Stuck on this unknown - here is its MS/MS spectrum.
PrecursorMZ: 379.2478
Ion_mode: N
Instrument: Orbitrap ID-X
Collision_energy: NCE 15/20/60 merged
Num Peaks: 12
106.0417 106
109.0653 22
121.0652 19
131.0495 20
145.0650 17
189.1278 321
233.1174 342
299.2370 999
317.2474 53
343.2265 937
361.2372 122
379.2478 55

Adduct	[M-H]-
Formula	C22H36O5
Groups	carboxylic acid; ketone; alcohol
Smiles	CCCCC(C)CC(O)C=CC1C(O)CC(=O)C1CCCCC=CC(=O)O
Name	Limaprost
